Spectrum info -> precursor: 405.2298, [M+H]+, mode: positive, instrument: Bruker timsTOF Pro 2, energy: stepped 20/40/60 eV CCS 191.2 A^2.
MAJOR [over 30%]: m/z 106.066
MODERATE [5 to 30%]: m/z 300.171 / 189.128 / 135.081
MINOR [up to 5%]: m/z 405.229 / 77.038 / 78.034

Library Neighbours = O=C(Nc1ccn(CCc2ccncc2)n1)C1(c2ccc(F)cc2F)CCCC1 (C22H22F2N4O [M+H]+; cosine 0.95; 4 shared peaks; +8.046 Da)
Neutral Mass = 404.2212
Formula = C24H28N4O2
Smiles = COc1cc(C2(C(=O)Nc3ccn(CCc4ccncc4)n3)CCCC2)ccc1C
